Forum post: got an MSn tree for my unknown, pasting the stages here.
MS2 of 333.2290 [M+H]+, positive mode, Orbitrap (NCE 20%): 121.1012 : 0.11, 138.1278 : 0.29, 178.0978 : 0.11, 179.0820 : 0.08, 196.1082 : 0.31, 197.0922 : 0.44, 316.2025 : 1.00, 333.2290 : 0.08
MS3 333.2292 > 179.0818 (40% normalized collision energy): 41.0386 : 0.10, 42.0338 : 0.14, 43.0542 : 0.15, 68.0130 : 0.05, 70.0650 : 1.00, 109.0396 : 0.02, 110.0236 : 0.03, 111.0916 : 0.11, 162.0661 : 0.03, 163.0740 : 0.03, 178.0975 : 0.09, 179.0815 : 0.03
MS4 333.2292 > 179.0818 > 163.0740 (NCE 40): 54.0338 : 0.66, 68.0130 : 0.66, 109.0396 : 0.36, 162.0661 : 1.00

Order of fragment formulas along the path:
C18H29N4O2+ -(C9H18N2)-> C9H11N2O2+
Question: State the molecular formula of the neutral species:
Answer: C18H28N4O2
Question: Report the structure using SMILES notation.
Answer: Cc1nc(C(C)C)[nH]c(=O)c1C(=O)NC1C2CCCC1CC(N)C2
